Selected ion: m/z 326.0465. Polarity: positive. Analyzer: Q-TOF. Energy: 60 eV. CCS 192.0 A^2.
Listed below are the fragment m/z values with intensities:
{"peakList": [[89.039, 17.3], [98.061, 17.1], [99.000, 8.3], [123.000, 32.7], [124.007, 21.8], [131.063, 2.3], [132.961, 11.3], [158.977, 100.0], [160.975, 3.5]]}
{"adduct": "[M+H]+", "fragments": "158.977 C7H5Cl2+; 124.007 C7H5Cl+; 123.000 C7H4Cl+; 98.061 C5H8NO+; 89.039 C7H5+", "formula": "C14H13Cl2N3O2", "name": "4-{3-[(2,6-dichlorophenyl)methyl]-1,2,4-oxadiazol-5-yl}-1-methylpyrrolidin-2-one", "smiles": "c1(Cl)cccc(Cl)c1Cc1noc(C2CC(=O)N(C)C2)n1"}
